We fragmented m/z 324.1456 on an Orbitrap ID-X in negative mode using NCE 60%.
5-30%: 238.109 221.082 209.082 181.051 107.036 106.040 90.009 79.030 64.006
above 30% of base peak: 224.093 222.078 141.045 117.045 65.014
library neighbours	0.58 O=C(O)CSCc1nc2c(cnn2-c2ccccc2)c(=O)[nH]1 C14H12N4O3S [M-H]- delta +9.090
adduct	[M-H]-
candidate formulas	C12H19F4N5O (+0.9 ppm), C13H24FNO7 (-2.5 ppm), C17H19N5O2 (-3.1 ppm), C10H24FN7S2 (+3.1 ppm), C10H24N5O5P (+4.2 ppm); 15 CHNOPSFCl formulas within 5 ppm
formula	C17H19N5O2
fragments	238.109 C13H12N5-, 224.093 C12H10N5-, 222.078 C12H8N5-, 221.082 C13H9N4-, 209.082 C12H9N4-
groups	alcohol, benzene ring, pyrazole, pyrimidine
smiles	Cc1nc(NCC2(O)CCOC2)c2cnn(-c3ccccc3)c2n1
